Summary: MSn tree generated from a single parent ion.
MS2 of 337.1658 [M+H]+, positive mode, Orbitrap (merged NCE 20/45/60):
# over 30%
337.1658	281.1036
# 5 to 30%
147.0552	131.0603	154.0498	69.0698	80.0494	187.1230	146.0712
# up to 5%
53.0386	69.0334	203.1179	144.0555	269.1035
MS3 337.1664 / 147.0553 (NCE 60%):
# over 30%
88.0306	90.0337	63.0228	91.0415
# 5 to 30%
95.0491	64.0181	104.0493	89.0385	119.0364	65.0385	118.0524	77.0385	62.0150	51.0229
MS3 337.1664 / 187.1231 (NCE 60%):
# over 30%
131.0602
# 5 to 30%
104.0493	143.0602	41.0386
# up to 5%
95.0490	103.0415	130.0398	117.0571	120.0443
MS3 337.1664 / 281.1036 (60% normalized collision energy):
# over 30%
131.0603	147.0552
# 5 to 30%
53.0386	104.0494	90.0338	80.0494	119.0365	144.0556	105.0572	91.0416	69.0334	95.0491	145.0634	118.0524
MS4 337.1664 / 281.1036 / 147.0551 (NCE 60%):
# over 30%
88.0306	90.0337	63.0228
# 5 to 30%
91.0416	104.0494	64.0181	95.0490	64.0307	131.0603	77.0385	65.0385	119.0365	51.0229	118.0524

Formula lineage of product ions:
C19H21N4O2+, minus C11H14N2O gives C8H7N2O+
C19H21N4O2+, minus C4H8 gives C15H13N4O2+, minus C7H6N2O gives C8H7N2O+
Formula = C19H20N4O2
Smiles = c1cc(N2CCCCC2)ccc1-c1noc(-c2cc(C3CC3)on2)n1
